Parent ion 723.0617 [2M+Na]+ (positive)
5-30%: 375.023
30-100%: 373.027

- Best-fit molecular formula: C13H13F3N2O2S2
- MS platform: Bruker timsTOF Pro 2
- CE: 40 eV
- CCS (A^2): 247.1
